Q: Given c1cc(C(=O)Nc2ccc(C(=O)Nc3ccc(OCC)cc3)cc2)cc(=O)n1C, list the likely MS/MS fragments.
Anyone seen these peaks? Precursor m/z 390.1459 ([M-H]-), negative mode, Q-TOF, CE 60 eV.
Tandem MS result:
intense (>30%): 226.0750 [C13H10N2O2-]
moderate (5-30%): 108.0446 [C6H6NO-], 134.0243 [C7H4NO2-], 118.0290 [C7H4NO-], 107.0368, 117.0219 [C7H3NO-]
faint (<5%): 80.0497 [C5H6N-], 252.0538
